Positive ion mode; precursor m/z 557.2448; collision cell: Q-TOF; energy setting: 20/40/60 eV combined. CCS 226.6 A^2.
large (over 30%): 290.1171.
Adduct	[2M+Na]+
Neutral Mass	267.1271
Formula	C14H18FNO3
Precursor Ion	C28H36F2N2NaO6+
